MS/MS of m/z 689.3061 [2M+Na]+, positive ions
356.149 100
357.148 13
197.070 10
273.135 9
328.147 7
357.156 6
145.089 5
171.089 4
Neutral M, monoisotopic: 333.1590
Which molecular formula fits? C19H19N5O
Structural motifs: amide; benzene ring; pyridine
Give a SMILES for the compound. c1ccc(C2(CNC(=O)c3cn(-c4cccc(C)c4)nn3)CC2)nc1
Instrument: Bruker timsTOF Pro 2
CE: 60 eV
Collision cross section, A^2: 278.0
